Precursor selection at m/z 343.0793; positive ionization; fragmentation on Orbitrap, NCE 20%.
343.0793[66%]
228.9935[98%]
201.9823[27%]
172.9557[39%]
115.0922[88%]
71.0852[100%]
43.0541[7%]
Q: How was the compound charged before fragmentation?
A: [M+H-H2O]+
Q: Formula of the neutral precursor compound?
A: C14H19BCl2N2O4
Q: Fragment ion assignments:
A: 228.9935 C9H7Cl2N2O+; 201.9823 C8H6Cl2NO+; 172.9557 C7H3Cl2O+; 115.0922 C5H12BO2+; 71.0852 C5H11+
Q: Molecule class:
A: Benzene and substituted derivatives / Benzoic acids and derivatives
Q: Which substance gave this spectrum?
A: Ixazomib
Q: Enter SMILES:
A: CC(C)CC(NC(=O)CNC(=O)c1cc(Cl)ccc1Cl)B(O)O
